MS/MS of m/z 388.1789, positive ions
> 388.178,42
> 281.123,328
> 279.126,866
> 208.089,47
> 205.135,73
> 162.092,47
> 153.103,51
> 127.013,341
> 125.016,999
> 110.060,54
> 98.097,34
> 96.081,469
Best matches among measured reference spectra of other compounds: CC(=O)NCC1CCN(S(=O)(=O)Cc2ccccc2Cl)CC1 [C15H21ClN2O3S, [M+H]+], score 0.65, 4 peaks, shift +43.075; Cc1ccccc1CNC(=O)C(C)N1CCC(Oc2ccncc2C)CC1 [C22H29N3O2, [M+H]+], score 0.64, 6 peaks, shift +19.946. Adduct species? [M+H]+. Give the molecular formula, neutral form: C21H26ClN3O2. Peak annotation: 279.126 C15H20ClN2O+, 153.103 C8H13N2O+, 125.016 C7H6Cl+, 110.060 C6H8NO+, 96.081 C6H10N+. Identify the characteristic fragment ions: 125.016 = chlorobenzyl. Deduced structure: Cc1cnccc1OC1CCN(CC(=O)N(C)Cc2ccc(Cl)cc2)CC1. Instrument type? Bruker timsTOF Pro 2. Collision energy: 20/40/60 eV combined. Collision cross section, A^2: 196.5.
